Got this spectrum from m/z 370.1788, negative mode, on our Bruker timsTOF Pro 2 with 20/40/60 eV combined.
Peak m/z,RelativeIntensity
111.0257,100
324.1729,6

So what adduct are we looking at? [M+HCOO]-
Assigned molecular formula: C16H24FN3O3
Neutral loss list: CH2O2 (formic acid from the adduct) to 324.1729
Report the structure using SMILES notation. C(COc1ccccc1F)(NC(=O)C(C)NC(N)=O)C(C)(C)C
